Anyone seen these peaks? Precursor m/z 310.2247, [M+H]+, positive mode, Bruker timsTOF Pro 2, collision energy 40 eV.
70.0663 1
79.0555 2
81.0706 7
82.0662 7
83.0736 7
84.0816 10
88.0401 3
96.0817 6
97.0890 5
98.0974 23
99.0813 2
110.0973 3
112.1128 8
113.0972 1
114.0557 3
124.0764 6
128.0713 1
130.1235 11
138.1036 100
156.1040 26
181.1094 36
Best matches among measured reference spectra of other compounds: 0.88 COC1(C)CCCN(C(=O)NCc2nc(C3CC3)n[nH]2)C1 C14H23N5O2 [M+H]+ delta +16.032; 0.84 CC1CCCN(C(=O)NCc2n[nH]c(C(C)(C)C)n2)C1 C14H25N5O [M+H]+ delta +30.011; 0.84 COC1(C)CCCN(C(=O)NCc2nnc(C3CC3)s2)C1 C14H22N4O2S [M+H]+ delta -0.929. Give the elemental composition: C15H27N5O2. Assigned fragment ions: 181.1094 C8H13N4O+, 156.1040 C8H14NO2+, 138.1036 C7H12N3+, 130.1235 C7H16NO+, 112.1128 C7H14N+, 98.0974 C6H12N+, 84.0816 C5H10N+, 83.0736 C5H9N+. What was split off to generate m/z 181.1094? C7H15NO. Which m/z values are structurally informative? 84.0816 = tetrahydropyridinium (piperidine type). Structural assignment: COC1CCN(C(=O)NCc2n[nH]c(C(C)(C)C)n2)CC1C.
